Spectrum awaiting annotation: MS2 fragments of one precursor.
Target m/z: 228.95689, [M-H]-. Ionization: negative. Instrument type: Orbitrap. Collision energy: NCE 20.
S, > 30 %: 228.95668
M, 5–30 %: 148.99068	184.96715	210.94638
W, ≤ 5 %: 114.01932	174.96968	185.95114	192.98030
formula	C8H4Cl2N2O2
class	Indoles and derivatives / Hydroxyindoles
smiles	O=Nc1c(O)[nH]c2c(Cl)c(Cl)ccc12
